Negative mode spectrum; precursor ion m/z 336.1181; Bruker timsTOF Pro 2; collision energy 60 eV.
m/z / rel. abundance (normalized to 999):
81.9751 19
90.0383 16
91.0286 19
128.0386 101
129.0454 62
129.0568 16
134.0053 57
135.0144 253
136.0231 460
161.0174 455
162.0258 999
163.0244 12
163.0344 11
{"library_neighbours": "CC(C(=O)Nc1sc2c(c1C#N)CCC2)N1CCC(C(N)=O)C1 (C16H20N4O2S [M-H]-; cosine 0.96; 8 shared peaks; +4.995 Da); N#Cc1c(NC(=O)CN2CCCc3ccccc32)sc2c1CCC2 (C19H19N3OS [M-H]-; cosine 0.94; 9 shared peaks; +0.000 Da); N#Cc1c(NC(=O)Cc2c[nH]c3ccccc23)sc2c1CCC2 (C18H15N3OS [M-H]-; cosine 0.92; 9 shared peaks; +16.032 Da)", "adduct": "[M-H]-", "formula": "C19H19N3OS", "rdbe": "12", "smiles": "CC1Cc2ccccc2N1CC(=O)Nc1sc2c(c1C#N)CCC2"}
